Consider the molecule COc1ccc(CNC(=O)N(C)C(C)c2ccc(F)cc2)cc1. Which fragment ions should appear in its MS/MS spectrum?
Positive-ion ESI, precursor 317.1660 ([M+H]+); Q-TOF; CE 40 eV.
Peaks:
77.038 6 C6H5+
78.046 3 C6H6+
91.054 4 C7H7+
103.055 18 C8H7+
121.065 100 C8H9O+
123.061 72 C8H8F+
